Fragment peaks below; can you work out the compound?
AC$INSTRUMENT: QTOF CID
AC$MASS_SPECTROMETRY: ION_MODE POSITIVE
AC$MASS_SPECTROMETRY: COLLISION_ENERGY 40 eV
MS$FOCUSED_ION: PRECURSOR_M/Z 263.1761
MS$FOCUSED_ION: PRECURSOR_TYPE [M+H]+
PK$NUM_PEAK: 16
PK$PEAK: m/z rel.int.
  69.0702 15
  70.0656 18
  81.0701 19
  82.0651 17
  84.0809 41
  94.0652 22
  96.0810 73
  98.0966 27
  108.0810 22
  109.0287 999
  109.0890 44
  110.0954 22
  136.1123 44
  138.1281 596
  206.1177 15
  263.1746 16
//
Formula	C15H22N2O2
Smiles	Cc1ccoc1C(=O)NCC1CCN(C2CC2)CC1
